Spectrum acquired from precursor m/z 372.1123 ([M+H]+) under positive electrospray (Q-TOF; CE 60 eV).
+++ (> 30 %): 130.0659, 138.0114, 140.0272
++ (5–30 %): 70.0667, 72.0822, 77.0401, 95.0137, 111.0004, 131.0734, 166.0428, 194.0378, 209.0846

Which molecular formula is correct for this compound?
C19H18ClN3O3
Give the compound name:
1-(2-chlorophenyl)-3-({[5-(furan-2-yl)-1,2-oxazol-3-yl]methyl}(methyl)amino)pyrrolidin-2-one
In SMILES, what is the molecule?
CN(Cc1cc(-c2ccco2)on1)C1CCN(c2ccccc2Cl)C1=O
